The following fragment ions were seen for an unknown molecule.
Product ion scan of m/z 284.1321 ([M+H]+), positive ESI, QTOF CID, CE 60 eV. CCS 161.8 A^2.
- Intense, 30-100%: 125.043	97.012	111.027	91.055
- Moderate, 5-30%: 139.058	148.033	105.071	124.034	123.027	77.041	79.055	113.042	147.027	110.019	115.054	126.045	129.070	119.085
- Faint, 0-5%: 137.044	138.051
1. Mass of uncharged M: 283.1242
2. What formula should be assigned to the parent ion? C14H22NO3S+
3. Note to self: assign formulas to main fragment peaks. 148.033 C9H8S+; 139.058 C8H11S+; 125.043 C7H9S+; 111.027 C6H7S+; 97.012 C5H5S+
4. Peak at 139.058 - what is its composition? C8H11S+
5. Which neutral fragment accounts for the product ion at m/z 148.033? C5H14NO3
6. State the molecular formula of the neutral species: C14H21NO3S
7. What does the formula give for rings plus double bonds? 5
8. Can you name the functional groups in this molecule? carboxylic acid, amide, thiophene
9. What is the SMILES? Cc1cc(CCCC(=O)NCC(C)C(=O)O)c(C)s1
